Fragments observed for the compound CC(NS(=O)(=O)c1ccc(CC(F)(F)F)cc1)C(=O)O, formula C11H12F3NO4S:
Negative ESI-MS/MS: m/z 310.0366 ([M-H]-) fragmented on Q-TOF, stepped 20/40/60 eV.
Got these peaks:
MAJOR (30-100%): m/z 223.0050,159.0429,238.0160,310.0366
MODERATE (5-30%): m/z 290.0305,68.9965,174.0534,175.0380
